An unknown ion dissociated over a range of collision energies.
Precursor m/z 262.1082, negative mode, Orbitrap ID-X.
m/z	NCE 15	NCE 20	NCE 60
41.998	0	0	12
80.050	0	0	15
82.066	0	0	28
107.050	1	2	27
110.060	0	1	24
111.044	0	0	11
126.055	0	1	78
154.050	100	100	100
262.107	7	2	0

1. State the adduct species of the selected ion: [M-H]-
2. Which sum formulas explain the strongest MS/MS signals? 126.055 C6H8NO2-; 111.044 C6H7O2-; 110.060 C6H8NO-; 107.050 C7H7O-; 82.066 C5H8N-; 80.050 C5H6N-; 41.998 CNO-
3. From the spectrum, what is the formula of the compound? C14H17NO4
4. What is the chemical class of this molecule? Benzene and substituted derivatives
5. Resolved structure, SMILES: O=C(O)C1CCCCN1C(=O)OCc1ccccc1
6. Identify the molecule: (S)-1-N-Cbz-Pipecolinic acid
